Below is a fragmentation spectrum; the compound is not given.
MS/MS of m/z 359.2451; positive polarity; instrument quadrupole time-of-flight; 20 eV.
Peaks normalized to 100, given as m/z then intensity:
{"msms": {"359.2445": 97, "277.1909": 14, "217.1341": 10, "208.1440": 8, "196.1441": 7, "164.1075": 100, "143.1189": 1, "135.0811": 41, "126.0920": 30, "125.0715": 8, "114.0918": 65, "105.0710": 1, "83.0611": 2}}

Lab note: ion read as [M+H]+, so M = 359.2451 - 1.0073 = 358.2378 Da.
Formula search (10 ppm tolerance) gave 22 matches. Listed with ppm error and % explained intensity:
C17H31FN4O3 -0.5 ppm, 92%
C18H35N2O3P -2.0 ppm, 86%
C20H30N4O2 +2.6 ppm, 100%
C17H34N4O2S -6.8 ppm, 92%
C13H27FN10O +7.0 ppm, 96%
Record: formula C20H30N4O2; mass accuracy +2.6 ppm; RDBE 8; chosen by fragment support.
Explained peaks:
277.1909 C16H25N2O2+, loss of C4H6N2
164.1075 C10H14NO+, loss of C10H17N3O
135.0811 C9H11O+, loss of C11H20N4O
126.0920 C7H12NO+, loss of C13H19N3O
114.0918 C6H12NO+, loss of C14H19N3O
Formula C20H30N4O2 - structure CCN1CCOC(CNCc2cc(C)ccc2OC)C1c1nccn1C.
Closely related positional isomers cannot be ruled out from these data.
